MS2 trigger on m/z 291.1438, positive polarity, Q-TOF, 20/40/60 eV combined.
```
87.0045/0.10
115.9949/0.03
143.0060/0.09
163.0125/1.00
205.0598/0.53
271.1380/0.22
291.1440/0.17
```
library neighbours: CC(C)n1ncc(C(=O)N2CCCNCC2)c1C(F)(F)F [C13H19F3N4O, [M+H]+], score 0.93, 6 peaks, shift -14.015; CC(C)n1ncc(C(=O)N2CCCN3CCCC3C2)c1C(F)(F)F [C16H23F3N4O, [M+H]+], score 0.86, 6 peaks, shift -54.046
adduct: [M+H]+
formula: C12H17F3N4O
fragments: 271.1380 C12H17F2N4O+; 205.0598 C8H8F3N2O+; 163.0125 C5H2F3N2O+
name: 1-[1-(propan-2-yl)-5-(trifluoromethyl)-1H-pyrazole-4-carbonyl]piperazine
smiles: CC(C)n1ncc(C(=O)N2CCNCC2)c1C(F)(F)F
